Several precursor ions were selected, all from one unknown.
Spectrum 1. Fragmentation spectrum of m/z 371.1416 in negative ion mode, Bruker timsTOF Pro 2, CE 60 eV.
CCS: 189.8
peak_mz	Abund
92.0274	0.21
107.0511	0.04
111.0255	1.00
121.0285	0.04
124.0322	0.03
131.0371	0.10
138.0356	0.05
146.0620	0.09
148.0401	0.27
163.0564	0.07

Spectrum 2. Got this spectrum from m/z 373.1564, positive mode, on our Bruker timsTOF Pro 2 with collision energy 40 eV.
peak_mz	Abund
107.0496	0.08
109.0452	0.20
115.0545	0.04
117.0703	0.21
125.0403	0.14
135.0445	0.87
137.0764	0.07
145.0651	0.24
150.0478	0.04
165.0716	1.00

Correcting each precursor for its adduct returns 372.1489 from 371.1416 as [M-H]-, 372.1491 from 373.1564 as [M+H]+.
What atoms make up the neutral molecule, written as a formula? C20H21FN2O4. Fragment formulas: from the [M-H]- precursor, 163.0564 C10H8FO-, 148.0401 C8H6NO2-, 138.0356 C7H5FNO-, 121.0285 C7H5O2-, 111.0255 C6H4FO-. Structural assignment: COc1cccc(C(=O)NCC(=O)NC2CCCOc3c(F)cccc32)c1.
